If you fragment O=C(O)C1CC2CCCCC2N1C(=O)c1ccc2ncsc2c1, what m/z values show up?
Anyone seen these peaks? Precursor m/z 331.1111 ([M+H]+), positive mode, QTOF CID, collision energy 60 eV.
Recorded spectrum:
dominant: 135.0146 [C7H5NS+]; 149.0278. intermediate: 71.0610; 136.0220 [C7H6NS+]; 149.0324; 150.0361; 161.0176 [C8H5N2S+]; 162.0038; 162.0076; 164.0174 [C8H6NOS+]; 179.0280 [C8H7N2OS+]; 187.0333 [C10H7N2S+]; 205.0488; 206.0524 [C10H10N2OS+]; 287.1196 [C16H19N2OS+].
CCS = 183.3
